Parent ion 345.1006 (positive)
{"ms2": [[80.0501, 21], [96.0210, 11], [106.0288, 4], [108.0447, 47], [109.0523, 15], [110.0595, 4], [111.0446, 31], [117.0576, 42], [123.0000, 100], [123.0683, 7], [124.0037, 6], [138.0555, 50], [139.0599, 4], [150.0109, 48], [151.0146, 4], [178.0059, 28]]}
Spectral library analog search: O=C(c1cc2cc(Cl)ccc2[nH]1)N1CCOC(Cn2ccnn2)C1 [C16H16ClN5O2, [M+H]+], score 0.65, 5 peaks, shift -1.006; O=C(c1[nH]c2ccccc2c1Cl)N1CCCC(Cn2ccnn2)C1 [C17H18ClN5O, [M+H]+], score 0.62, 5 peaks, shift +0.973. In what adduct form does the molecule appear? [M+H]+. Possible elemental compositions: C18H17ClN2O3 (+1.6 ppm), C16H16N4O3S (-2.9 ppm), C8H18ClFN8O2S (-3.7 ppm), C13H15ClF2N6O (-8.9 ppm); 92 CHNOPSFCl formulas within 10 ppm. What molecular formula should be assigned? C18H17ClN2O3. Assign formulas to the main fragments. 150.0109 C8H5ClN+; 138.0555 C7H8NO2+; 108.0447 C6H6NO+. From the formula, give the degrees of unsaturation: 11. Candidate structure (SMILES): CCOc1ccc(NC(=O)c2cc3ccc(Cl)cc3[nH]2)cc1OC. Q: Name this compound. 6-chloro-N-(4-ethoxy-3-methoxyphenyl)-1H-indole-2-carboxamide. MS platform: Bruker timsTOF Pro 2. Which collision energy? 60 eV. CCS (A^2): 188.4.
